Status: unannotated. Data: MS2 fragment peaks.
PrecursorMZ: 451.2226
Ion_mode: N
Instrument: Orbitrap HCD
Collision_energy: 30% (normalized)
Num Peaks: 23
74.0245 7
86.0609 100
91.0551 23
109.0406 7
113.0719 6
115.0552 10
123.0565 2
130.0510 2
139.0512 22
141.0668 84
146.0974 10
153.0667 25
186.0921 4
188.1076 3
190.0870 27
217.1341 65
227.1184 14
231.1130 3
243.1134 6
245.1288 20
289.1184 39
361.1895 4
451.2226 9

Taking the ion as [M-H]-, the neutral mass is 451.2226 + 1.0073 = 452.2299 Da.
Accurate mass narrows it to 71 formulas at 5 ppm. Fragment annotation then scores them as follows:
C20H33N6O4P -0.5 ppm, 100%
C19H29FN8O4 +0.7 ppm, 99%
C21H33ClN6O3 -0.9 ppm, 99%
C24H34F2N2O2S -2.3 ppm, 100%
C26H32N2O5 -2.8 ppm, 100%
Coverage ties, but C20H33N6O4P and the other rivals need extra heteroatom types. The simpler C26H32N2O5 is right (-2.8 ppm; RDBE 12).
Fragment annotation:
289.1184 C15H17N2O4-, loss of C11H14O
217.1341 C13H17N2O-, loss of C13H14O4
190.0870 C11H12NO2-, loss of C15H19NO3
141.0668 C6H9N2O2-, loss of C20H22O3
86.0609 C4H8NO-, loss of C22H23NO4
Substructures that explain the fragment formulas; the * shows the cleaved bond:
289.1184 *C(=O)C(CCc1ccccc1)NC(C)C(=O)N(*)CC(=O)O
217.1341 *CN(C(=O)C(C)N*)C1Cc2ccccc2C1
190.0870 *N(CC(=O)O)C1Cc2ccccc2C1
Which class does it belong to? Peptoid-peptide hybrids
Everything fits Delapril, C26H32N2O5, SMILES CCOC(=O)C(CCc1ccccc1)NC(C)C(=O)N(CC(=O)O)C1Cc2ccccc2C1.
